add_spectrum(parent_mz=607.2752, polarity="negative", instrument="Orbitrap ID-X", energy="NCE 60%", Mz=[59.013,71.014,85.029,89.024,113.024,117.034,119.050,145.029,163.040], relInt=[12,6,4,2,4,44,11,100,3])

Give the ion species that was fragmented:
[M-H]-
Monoisotopic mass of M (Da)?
608.2833
What's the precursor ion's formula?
C31H43O12-
Major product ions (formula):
145.029 C9H5O2-, 117.034 C8H5O-, 59.013 C2H3O2-
Which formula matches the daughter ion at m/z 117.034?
C8H5O-
Which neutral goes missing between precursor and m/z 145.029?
C22H38O10
Are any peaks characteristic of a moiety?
163.040 = coumarate; 113.024 = hexuronic-acid or hexose ring fragment; 59.013 = acetate or sugar cross-ring ion
So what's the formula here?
C31H44O12
DBE:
10
What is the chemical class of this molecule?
Prenol lipids / Terpene glycosides
What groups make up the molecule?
ester, phenol, alcohol, glycoside, benzene ring, prenyl
What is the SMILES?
CC(C)=CCCC(C)=CCOC1OC(CO)C(OC(=O)C=Cc2ccc(O)cc2)C(OC2OC(C)C(O)C(O)C2O)C1O
Name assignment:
ligurobustoside C
What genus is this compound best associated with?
Ligustrum
